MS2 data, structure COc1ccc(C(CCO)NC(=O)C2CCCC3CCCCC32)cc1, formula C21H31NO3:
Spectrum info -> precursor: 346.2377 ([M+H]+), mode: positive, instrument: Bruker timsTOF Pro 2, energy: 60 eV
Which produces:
77.0394	7
79.0548	6
91.0550	10
103.0550	8
105.0706	19
120.0581	8
121.0656	100
135.0815	23
147.0815	5
